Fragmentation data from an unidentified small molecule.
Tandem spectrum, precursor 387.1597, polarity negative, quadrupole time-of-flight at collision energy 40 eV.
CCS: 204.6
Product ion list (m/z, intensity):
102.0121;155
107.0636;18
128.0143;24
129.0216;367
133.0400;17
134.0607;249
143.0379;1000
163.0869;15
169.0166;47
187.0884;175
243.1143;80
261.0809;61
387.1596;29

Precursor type [M-H]-; M(neutral) = 387.1597 + 1.0073 = 388.1670 Da.
Even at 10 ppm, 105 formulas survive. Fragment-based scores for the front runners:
C15H22F2N6O4 -0.2 ppm, 100%
C13H25ClN10S -0.8 ppm, 100%
C20H25ClN4O2 +1.0 ppm, 100%
C15H26Cl2N8 +3.2 ppm, 100%
The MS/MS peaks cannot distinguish C20H25ClN4O2 from C15H26Cl2N8. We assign C20H25ClN4O2 (+1.0 ppm error, RDBE 10).
Here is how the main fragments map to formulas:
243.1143 C14H15N2O2-, loss of C6H9ClN2
187.0884 C11H11N2O-, loss of C9H13ClN2O
169.0166 C7H6ClN2O-, loss of C13H18N2O
143.0379 C6H8ClN2-, loss of C14H16N2O2
134.0607 C8H8NO-, loss of C12H16ClN3O
129.0216 C5H6ClN2-, loss of C15H18N2O2
Substructures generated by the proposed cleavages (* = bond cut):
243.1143 *C(=O)NC1CCN(C(=O)c2ccc(C)cc2)CC1
169.0166 *C(=O)Cn1nc(C)c(Cl)c1C
143.0379 *Cn1nc(C)c(Cl)c1C
134.0607 *N(*)C(=O)c1ccc(C)cc1
Formula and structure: C20H25ClN4O2; Cc1ccc(C(=O)N2CCC(NC(=O)Cn3nc(C)c(Cl)c3C)CC2)cc1
